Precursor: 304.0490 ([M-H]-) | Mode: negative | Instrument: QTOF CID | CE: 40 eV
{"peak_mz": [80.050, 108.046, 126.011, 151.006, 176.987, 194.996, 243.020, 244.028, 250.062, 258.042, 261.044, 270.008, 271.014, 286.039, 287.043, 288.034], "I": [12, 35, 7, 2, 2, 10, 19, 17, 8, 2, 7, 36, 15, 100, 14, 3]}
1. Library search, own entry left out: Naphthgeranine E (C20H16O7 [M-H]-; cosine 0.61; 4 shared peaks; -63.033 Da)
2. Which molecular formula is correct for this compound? C14H12ClN3O3
3. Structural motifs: amide, benzene ring, pyridine, aryl chloride
4. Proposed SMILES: Cn1ccc(C(=O)Nc2cc(Cl)ccc2C(N)=O)cc1=O
